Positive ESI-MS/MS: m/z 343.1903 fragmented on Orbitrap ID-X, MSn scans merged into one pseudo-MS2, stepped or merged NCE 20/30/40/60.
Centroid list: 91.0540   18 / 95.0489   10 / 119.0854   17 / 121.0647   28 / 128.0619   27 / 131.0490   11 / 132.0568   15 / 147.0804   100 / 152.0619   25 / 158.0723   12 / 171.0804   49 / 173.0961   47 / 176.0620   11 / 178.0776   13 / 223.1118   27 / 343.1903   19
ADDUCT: [M+H-H2O]+
CANDIDATE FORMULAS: C21H28O5 (-0.2 ppm), C12H30F2N6S2 (-1.5 ppm), C16H29ClN4O3 (+2.1 ppm), C12H22F2N10O (-2.8 ppm); 25 CHNOPSFCl formulas within 5 ppm
FORMULA: C21H28O5
SMILES: CC12C=CC(=O)C=C1CCC1C2C(O)CC2(C)C1CCC2(O)C(=O)CO
NAME: prednisolone
